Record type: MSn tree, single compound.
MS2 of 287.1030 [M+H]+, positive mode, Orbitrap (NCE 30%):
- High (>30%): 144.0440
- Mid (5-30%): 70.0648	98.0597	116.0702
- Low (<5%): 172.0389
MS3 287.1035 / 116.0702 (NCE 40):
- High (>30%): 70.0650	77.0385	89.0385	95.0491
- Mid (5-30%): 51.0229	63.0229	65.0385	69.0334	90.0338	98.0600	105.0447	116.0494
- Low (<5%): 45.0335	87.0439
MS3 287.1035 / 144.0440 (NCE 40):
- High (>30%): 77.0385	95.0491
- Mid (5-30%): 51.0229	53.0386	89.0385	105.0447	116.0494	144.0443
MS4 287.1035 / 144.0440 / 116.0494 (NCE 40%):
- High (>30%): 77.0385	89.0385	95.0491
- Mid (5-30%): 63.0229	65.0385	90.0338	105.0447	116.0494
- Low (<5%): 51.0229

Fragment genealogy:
C15H15N2O4+, minus C10H5NO2 gives C5H10NO2+
C15H15N2O4+, minus C6H9NO3 gives C9H6NO+, minus CO gives C8H6N+
Formula	C15H14N2O4
Name	1-(3-phenyl-1,2-oxazole-5-carbonyl)pyrrolidine-3-carboxylic acid
Smiles	O=C(O)C1CCN(C(=O)c2cc(-c3ccccc3)no2)C1
